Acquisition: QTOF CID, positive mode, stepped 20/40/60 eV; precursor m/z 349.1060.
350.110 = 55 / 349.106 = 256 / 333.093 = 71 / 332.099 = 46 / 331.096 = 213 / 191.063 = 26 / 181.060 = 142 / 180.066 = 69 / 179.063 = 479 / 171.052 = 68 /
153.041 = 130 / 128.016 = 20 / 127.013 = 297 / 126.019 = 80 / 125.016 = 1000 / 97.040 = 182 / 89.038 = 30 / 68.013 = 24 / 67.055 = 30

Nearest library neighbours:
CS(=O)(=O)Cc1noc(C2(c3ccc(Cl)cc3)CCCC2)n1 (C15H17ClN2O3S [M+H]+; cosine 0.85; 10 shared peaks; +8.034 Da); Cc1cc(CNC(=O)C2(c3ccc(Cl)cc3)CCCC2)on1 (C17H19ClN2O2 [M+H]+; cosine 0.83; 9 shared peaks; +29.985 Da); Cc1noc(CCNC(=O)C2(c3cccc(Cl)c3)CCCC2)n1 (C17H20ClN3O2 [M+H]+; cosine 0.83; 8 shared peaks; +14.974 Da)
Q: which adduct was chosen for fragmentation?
[M+H]+
Provide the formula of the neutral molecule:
C16H17ClN4O3
Do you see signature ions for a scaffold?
125.016 = chlorobenzyl
Which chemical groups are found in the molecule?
carboxylic acid, amide, benzene ring, aryl chloride
2D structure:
O=C(Cn1cc(C(=O)O)nn1)NC1(c2cccc(Cl)c2)CCCC1
Identified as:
1-({[1-(3-chlorophenyl)cyclopentyl]carbamoyl}methyl)-1H-1,2,3-triazole-4-carboxylic acid
